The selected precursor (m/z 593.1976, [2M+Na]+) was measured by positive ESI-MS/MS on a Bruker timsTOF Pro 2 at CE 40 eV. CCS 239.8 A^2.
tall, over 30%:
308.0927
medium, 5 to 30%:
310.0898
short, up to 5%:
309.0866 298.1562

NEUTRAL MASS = 285.1035
FORMULA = C13H19NO4S
